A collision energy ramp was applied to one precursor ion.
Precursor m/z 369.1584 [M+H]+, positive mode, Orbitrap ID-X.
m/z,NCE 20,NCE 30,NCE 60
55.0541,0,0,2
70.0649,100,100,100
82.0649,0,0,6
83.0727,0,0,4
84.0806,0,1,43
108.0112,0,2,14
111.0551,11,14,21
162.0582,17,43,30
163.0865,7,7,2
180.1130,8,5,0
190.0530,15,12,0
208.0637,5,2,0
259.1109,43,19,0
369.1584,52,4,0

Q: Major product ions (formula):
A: 259.1109 C11H19N2O3S+; 190.0530 C7H12NO3S+; 162.0582 C6H12NO2S+; 111.0551 C5H7N2O+; 108.0112 C2H6NO2S+; 84.0806 C5H10N+; 70.0649 C4H8N+
Q: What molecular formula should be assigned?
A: C16H24N4O4S
Q: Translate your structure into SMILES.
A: c1(OC2CCN(C(=O)C3CCN(S(C)(=O)=O)CC3)C2)ccc(C)nn1
